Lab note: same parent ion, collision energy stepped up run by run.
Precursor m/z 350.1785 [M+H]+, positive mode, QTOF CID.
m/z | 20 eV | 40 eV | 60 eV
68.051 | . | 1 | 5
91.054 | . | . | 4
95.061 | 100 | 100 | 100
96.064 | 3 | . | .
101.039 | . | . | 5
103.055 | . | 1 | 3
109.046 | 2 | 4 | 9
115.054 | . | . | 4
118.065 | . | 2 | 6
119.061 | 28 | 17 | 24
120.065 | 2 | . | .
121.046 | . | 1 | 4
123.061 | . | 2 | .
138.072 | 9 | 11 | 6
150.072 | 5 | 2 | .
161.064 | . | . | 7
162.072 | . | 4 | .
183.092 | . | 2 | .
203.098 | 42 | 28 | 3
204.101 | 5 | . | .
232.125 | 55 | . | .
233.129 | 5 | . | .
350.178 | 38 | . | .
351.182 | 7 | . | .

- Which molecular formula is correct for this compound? C20H20FN5
- Annotation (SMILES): Cc1n[nH]cc1CNC(Cn1cnc2ccccc21)c1ccc(F)cc1
